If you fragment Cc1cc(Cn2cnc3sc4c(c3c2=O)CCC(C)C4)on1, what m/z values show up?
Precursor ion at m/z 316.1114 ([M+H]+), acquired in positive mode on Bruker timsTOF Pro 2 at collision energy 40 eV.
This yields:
- intense, 30-100%: 96.044, 221.075
- moderate, 5-30%: 68.049, 152.017, 179.028, 194.064, 203.064, 205.043, 219.059, 233.074, 316.111
- faint, 0-5%: 220.066, 223.073, 272.087, 287.109, 288.116
